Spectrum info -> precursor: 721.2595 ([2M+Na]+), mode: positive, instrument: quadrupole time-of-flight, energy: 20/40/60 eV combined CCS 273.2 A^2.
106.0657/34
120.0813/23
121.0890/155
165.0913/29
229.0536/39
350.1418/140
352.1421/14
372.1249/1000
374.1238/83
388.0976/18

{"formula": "C18H23NO4S", "fragments": "372.1249 C18H23NNaO4S+, 229.0536 C10H13O4S+, 121.0890 C8H11N+", "smiles": "CCOc1ccc(S(=O)(=O)N(CC)c2ccccc2)cc1OCC", "name": "3,4-diethoxy-N-ethyl-N-phenylbenzene-1-sulfonamide"}
